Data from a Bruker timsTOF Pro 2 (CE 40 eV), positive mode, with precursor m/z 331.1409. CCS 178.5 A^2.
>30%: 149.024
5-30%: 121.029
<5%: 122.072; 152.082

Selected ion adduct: [M+H]+. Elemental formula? C16H18N4O4. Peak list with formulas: 149.024 C8H5O3+, 121.029 C7H5O2+. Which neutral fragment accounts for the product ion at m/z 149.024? C8H14N4O. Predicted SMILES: CN(CC1OCCC1c1ncn[nH]1)C(=O)c1ccc2c(c1)OCO2.
